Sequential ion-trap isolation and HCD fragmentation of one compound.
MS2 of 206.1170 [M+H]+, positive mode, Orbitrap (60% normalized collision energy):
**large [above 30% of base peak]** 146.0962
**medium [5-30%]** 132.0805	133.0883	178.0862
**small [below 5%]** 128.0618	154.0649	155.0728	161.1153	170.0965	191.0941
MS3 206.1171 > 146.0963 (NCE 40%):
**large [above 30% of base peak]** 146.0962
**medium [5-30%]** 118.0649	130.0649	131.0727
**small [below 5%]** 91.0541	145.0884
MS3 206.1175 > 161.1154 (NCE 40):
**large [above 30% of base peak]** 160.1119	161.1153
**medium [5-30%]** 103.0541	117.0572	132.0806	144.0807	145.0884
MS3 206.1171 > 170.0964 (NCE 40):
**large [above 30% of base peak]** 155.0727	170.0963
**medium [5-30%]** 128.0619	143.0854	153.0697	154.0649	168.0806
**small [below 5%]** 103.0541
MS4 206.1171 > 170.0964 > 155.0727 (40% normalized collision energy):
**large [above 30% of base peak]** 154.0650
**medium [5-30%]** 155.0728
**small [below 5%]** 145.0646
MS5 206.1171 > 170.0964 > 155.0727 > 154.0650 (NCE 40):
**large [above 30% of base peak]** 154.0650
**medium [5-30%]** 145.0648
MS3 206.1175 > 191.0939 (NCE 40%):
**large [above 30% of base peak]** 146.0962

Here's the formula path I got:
C12H16NO2+ -(C2H4O2)-> C10H12N+
C12H16NO2+ -(H4O2)-> C12H12N+ -(CH3)-> C11H9N+ -(H)-> C11H8N+
C12H16NO2+ -(CH3)-> C11H13NO2+
Question: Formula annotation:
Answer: C12H15NO2
Question: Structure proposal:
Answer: CN1CCCc2cc(CC(=O)O)ccc21
Question: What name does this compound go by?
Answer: 2-(1-methyl-1,2,3,4-tetrahydroquinolin-6-yl)acetic acid
